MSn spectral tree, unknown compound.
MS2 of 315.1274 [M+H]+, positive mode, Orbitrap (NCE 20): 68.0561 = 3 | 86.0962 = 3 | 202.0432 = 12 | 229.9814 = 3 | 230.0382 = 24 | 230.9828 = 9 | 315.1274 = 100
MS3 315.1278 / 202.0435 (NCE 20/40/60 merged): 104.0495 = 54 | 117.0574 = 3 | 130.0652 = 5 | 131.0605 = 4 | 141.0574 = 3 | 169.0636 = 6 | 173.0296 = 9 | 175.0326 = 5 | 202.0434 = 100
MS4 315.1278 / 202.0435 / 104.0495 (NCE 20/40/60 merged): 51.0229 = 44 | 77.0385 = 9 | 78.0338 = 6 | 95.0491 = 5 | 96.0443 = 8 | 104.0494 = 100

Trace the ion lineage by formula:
C16H19N4OS+, minus C6H11NO gives C10H8N3S+
FORMULA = C16H18N4OS
SMILES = O=C(CSc1ccc(-c2ccncc2)nn1)N1CCCCC1
